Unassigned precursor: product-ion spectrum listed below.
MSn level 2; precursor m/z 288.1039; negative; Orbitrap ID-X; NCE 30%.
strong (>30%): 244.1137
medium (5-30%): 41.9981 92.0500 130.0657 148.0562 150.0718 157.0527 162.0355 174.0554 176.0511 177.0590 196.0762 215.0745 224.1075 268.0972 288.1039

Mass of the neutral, [M-H]- basis: 288.1039 + 1.0073 = 289.1112 Da
Note: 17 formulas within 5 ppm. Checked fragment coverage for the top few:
C16H16FNO3 -0.8 ppm, 100%
C7H18F2N5O3P -1.2 ppm, 94%
C8H18ClF2N5O2 -1.8 ppm, 87%
Final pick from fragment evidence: C16H16FNO3, at -0.8 ppm, RDBE 9.
My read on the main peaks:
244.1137 C15H15FNO-, loss of carbon dioxide (CO2)
224.1075 C15H14NO-, loss of CHFO2
162.0355 C9H5FNO-, loss of C7H10O2
148.0562 C9H7FN-, loss of C7H8O3
41.9981 CNO-, loss of C15H15FO2; cyanate
Bond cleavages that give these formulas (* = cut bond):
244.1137 *c1ccc(F)c2c1CN(C(=O)C1CC=CC1)CC2
224.1075 *c1ccc(*)c2c1CCN(C(=O)C1CC=CC1)C2
148.0562 *c1ccc(F)c2c1CN(*)CC2
Formula C16H16FNO3 - structure O=C(O)c1ccc(F)c2c1CN(C(=O)C1CC=CC1)CC2.
